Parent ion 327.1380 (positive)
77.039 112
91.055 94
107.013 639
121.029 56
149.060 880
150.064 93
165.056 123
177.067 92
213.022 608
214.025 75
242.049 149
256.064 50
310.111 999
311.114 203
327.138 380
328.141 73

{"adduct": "[M+H]+", "neutral_mass": "326.1300", "candidate_formulas": "C15H22N2O4S (+2.1 ppm), C11H21F2N4O3P (-3.7 ppm), C12H20F2N2O6 (+5.5 ppm), C7H18F4N6O4 (-5.6 ppm), C11H15F5N6 (+8.9 ppm); 53 CHNOPSFCl formulas within 10 ppm", "formula": "C15H22N2O4S", "precursor_ion": "C15H23N2O4S+", "smiles": "S(=O)(=O)(c1ccc2c(c1)OCCCO2)N1CCC(N)CC1C", "name": "1-(3,4-dihydro-2H-1,5-benzodioxepine-7-sulfonyl)-2-methylpiperidin-4-amine", "instrument": "Bruker timsTOF Pro 2", "collision_energy": "20/40/60 eV combined", "ccs": "179.3"}
